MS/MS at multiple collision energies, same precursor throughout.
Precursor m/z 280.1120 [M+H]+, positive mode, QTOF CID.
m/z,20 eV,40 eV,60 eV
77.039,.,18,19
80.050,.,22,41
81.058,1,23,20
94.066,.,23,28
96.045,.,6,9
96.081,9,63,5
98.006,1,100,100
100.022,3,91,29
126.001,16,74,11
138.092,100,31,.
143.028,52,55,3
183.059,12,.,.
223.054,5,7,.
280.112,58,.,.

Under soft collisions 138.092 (C8H12NO+) leads; under hard collisions 98.006 (C4H4NS+) leads.
formula	C13H17N3O2S
smiles	CCC(NC(=O)c1cnc(C)s1)c1c(C)noc1C
